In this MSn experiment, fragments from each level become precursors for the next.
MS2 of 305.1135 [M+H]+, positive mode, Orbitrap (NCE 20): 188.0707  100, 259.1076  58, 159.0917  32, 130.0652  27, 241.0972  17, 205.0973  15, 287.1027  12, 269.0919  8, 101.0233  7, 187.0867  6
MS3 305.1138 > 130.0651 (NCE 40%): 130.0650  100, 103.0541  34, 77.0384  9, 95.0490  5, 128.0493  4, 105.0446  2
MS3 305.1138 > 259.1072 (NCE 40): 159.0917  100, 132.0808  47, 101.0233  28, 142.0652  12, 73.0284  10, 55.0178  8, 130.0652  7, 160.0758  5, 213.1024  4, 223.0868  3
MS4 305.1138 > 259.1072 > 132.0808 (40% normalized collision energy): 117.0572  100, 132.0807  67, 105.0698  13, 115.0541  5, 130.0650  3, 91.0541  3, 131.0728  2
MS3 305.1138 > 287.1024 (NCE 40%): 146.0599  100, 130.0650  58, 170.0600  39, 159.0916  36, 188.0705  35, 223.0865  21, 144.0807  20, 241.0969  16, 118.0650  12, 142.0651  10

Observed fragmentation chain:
C15H17N2O5+ -(C6H9NO5)-> C9H8N+
C15H17N2O5+ -(CH2O2)-> C14H15N2O3+ -(C5H5NO3)-> C9H10N+
C15H17N2O5+ -(H2O)-> C15H15N2O4+
Suggest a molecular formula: C15H16N2O5
Class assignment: Amino acids, peptides, and analogues
Biosynthesis-based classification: Amino acids and Peptides / Small peptides
Give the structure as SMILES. O=C(O)CCC(=O)NC(Cc1c[nH]c2ccccc12)C(=O)O
What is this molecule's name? N-(3-carboxypropanoyl)tryptophan
